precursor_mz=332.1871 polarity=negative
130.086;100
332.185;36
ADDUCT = [M-H]-
FORMULA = C19H27NO4
SMILES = c1(CC(=O)NC(CC(C)C)C(=O)O)ccc2c(c1)CCC(C)(C)O2
INSTRUMENT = Orbitrap ID-X
COLLISION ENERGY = NCE 20
